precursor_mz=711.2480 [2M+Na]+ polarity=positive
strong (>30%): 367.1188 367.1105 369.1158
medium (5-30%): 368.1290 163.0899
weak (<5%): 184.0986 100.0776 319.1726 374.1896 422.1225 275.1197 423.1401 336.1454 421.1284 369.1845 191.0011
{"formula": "C19H21ClN2O2", "smiles": "CC(C)C(NC(=O)c1ccccc1)C(=O)NCc1cccc(Cl)c1", "instrument": "Bruker timsTOF Pro 2", "collision_energy": "40 eV", "ccs": "260.6"}
